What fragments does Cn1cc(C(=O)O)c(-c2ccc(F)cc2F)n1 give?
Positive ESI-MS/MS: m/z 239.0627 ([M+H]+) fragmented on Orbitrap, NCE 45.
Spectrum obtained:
- (42.034,21)
- (56.049,7)
- (82.028,8)
- (107.029,9)
- (121.044,6)
- (127.035,44)
- (128.049,5)
- (134.040,21)
- (140.030,16)
- (148.055,12)
- (152.030,9)
- (152.050,9)
- (153.038,13)
- (154.046,25)
- (160.043,21) [C9H5FN2+]
- (168.061,6)
- (180.025,16)
- (195.072,30) [C10H9F2N2+]
- (221.052,100) [C11H7F2N2O+]
- (239.062,5) [C11H9F2N2O2+]
